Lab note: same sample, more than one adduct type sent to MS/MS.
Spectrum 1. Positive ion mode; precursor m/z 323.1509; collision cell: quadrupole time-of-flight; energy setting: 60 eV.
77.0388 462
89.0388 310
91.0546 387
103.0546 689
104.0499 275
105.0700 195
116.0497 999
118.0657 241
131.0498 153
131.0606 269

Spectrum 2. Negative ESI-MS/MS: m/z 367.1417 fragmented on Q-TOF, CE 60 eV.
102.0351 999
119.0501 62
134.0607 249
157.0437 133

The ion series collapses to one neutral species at 322.1436 from 323.1509 as [M+H]+; 322.1435 from 367.1417 as [M+HCOO]-.
Formula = C18H18N4O2
Fragments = from the [M+HCOO]- precursor, 134.0607 C8H8NO-, 119.0501 C8H7O-, 102.0351 C7H4N-
Smiles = N#Cc1ccc(CNC(=O)NCCc2cccc(C(N)=O)c2)cc1
